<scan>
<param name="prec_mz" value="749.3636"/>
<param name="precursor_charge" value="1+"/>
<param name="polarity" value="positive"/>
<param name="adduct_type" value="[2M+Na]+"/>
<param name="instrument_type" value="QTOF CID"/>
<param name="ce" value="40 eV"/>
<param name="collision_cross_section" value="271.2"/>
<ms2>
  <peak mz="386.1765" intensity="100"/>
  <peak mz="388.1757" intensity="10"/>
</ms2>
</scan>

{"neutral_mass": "363.1868", "formula": "C20H29NO3S", "precursor_ion": "C40H58N2NaO6S2+"}
